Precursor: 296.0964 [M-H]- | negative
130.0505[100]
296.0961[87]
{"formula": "C14H19NO4S", "rdbe": "6", "smiles": "Cc1ccc(CCCC(=O)N2CCOC(C(=O)O)C2)s1", "instrument": "Bruker timsTOF Pro 2", "collision_energy": "20 eV", "ccs": "183.9"}
